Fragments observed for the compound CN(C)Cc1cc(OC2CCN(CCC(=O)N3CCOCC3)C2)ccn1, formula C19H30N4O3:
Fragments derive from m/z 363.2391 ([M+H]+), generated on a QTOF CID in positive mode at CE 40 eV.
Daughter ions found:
mz 211.145 abund 20
mz 153.103 abund 9
mz 142.087 abund 100
mz 114.055 abund 22
mz 84.081 abund 4
mz 82.065 abund 81
mz 70.029 abund 3
CCS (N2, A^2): 183.3
